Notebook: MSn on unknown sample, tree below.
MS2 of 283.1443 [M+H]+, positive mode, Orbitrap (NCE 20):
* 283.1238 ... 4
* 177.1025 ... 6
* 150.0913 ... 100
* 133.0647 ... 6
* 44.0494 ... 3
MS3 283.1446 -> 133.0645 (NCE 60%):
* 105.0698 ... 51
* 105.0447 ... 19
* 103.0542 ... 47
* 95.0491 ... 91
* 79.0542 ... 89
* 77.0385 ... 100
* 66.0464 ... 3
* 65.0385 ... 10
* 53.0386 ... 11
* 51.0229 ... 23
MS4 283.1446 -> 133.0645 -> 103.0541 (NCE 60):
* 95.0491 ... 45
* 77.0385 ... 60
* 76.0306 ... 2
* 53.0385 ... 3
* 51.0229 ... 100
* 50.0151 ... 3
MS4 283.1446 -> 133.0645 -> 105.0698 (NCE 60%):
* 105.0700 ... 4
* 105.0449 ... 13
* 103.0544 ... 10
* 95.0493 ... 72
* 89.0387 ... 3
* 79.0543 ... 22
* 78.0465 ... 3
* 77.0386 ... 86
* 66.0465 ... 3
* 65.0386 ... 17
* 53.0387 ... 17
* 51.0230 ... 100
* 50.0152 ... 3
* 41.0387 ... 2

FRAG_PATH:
C17H19N2O2+ -(C8H10N2O)-> C9H9O+ -(CH2O)-> C8H7+
C17H19N2O2+ -(C8H10N2O)-> C9H9O+ -(CO)-> C8H9+
1. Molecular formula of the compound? C17H18N2O2
2. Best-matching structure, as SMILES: O=C(NCc1ccccc1)N1CCOc2ccccc2C1
